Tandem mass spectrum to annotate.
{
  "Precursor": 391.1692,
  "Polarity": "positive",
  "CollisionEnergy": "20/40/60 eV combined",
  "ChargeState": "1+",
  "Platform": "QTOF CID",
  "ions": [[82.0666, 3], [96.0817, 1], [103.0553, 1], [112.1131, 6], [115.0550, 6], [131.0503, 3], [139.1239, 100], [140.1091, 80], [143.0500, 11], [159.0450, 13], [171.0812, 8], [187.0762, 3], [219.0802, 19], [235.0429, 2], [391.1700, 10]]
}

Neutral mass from [M+H]+: 391.1692 - 1.0073 = 390.1619 Da.
Of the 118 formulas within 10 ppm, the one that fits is C20H26N2O4S (+1.5 ppm, RDBE 9).
Observed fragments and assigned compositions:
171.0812 C12H11O+, loss of C8H16N2O3S
143.0500 C10H7O+, loss of C10H20N2O3S
140.1091 C8H14NO+, loss of C12H13NO3S
139.1239 C8H15N2+, loss of C12H12O4S
115.0550 C9H7+, loss of C11H20N2O4S
112.1131 C7H14N+, loss of C13H13NO4S
Output: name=4-ethoxy-N-[2-(2-oxopiperidin-1-yl)propyl]naphthalene-1-sulfonamide; formula=C20H26N2O4S; smiles=CCOc1ccc(S(=O)(=O)NCC(C)N2CCCCC2=O)c2ccccc12
